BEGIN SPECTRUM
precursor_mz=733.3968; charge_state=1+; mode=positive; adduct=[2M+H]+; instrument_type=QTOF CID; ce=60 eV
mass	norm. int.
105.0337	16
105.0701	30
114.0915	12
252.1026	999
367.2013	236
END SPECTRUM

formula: C22H26N2O3
groups: amide, methoxy, benzene ring, pyrrolidine
smiles: COCC1CCN(C(=O)c2ccc(C(=O)NCc3cccc(C)c3)cc2)C1
name: 4-[3-(methoxymethyl)pyrrolidine-1-carbonyl]-N-[(3-methylphenyl)methyl]benzamide
